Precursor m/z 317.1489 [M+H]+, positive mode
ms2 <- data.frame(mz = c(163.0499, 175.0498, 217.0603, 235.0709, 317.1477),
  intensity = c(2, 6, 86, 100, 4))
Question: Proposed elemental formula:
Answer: C17H20N2O4
Question: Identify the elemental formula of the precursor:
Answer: C17H21N2O4+
Question: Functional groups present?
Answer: ester; benzene ring
Question: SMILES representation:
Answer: O=C(CCn1[nH]c(=O)c2ccccc2c1=O)OC1CCCCC1
Question: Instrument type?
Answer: Orbitrap ID-X
Question: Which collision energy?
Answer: NCE 20%
